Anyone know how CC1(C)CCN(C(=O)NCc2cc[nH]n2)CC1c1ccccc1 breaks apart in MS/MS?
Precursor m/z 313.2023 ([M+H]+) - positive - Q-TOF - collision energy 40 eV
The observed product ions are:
mz,intensity
81.0453,11
83.0494,3
91.0549,62
95.0861,2
98.0966,9
105.0702,20
112.0748,3
117.0698,10
131.0500,2
131.0862,6
145.1016,9
174.1281,2
190.1591,13
198.1276,17
214.1223,3
216.1383,100
